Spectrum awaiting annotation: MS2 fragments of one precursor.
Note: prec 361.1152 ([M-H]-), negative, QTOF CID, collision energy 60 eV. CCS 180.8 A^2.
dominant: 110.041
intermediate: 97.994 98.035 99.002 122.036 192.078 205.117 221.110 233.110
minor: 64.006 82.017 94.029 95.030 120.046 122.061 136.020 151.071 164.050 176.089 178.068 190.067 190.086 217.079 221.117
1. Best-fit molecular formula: C17H19FN4O2S
2. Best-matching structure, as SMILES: O=C(CN1CCC(C(=O)Nc2ccc(F)cc2)CC1)Nc1nccs1
